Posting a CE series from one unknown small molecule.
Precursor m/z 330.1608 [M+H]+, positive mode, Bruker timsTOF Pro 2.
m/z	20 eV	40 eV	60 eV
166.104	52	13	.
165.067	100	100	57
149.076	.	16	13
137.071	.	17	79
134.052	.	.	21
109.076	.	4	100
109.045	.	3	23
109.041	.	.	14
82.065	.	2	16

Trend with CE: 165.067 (C8H9N2O2+) dominant early, 109.076 (C6H9N2+) dominant late.
Provide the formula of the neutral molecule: C18H20FN3O2. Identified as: N-(1,4-dimethyl-2-oxo-1,2-dihydropyridin-3-yl)-8-fluoro-1-methyl-1,2,3,4-tetrahydroisoquinoline-2-carboxamide. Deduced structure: Cc1ccn(C)c(=O)c1NC(=O)N1CCc2cccc(F)c2C1C.
